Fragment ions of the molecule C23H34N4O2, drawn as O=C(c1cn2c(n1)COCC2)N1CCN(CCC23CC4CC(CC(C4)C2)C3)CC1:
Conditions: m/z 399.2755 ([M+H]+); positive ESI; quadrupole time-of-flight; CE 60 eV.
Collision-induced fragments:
strong (>30%): 151.0509 [C7H7N2O2+] 194.0930 [C9H12N3O2+]
medium (5-30%): 107.0250 [C5H3N2O+] 150.0670 [C7H8N3O+] 220.1092 [C11H14N3O2+] 356.2338 [C21H30N3O2+] 135.1176 [C10H15+]
CCS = 210.3
